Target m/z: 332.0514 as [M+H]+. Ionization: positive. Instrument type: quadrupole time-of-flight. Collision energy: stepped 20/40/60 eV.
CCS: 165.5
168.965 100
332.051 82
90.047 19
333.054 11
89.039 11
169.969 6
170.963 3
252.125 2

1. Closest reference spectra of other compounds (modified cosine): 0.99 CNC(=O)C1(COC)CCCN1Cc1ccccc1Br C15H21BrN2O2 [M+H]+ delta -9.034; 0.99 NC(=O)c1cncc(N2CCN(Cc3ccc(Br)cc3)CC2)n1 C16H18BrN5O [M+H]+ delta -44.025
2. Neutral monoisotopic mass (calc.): 331.0433
3. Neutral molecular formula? C14H14BrN5
4. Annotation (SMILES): CN(C)c1ncnc2c1ncn2Cc1ccccc1Br
